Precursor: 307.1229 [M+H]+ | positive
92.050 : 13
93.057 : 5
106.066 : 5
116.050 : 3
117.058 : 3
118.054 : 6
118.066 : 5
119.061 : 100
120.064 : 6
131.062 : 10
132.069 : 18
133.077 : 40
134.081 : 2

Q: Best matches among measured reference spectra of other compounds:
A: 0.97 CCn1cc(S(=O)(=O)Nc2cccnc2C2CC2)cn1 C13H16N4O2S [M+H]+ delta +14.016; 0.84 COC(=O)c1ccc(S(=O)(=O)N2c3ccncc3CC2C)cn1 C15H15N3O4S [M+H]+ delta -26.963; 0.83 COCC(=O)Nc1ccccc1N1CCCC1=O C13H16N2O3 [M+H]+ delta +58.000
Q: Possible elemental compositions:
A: C11H19FN4O3S (-1.8 ppm), C14H18N4O2S (+1.9 ppm), C13H22O6S (+6.3 ppm), C7H21ClFN6O2P (+6.6 ppm), C15H19N2O3P (+7.5 ppm); 44 CHNOPSFCl formulas within 10 ppm
Q: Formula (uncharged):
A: C14H18N4O2S
Q: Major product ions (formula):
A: 133.077 C8H9N2+, 132.069 C8H8N2+, 131.062 C8H7N2+, 119.061 C7H7N2+, 92.050 C6H6N+
Q: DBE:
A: 8
Q: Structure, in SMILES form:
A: Cc1nn(C)c(C)c1S(=O)(=O)Nc1cccnc1C1CC1
Q: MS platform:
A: Bruker timsTOF Pro 2
Q: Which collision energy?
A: 60 eV
Q: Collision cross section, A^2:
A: 171.2
